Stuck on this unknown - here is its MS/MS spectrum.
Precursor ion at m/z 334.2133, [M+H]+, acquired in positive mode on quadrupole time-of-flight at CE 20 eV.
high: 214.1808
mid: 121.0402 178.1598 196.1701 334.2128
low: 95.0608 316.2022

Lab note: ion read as [M+H]+, so M = 334.2133 - 1.0073 = 333.2060 Da.
18 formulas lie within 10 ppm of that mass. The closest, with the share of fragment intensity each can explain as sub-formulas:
C15H28FN3O4 -1.1 ppm, 86%
C18H27N3O3 +2.3 ppm, 100%
C13H28ClN7O +4.9 ppm, 86%
On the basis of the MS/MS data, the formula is C18H27N3O3 (+2.3 ppm; 7 rings and double bonds).
Annotated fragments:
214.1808 C12H24NO2+, loss of C6H4N2O
196.1701 C12H22NO+, loss of C6H6N2O2
178.1598 C12H20N+, loss of C6H8N2O3
121.0402 C6H5N2O+, loss of C12H23NO2
95.0608 C5H7N2+, loss of C13H21NO3
Suggested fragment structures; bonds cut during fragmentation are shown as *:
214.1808 *N(CC1(O)CCCC1)CC1(O)CCCC1
121.0402 *C(=O)Nc1ccncc1
95.0608 *Nc1ccncc1
Formula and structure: C18H27N3O3; O=C(Nc1ccncc1)N(CC1(O)CCCC1)CC1(O)CCCC1
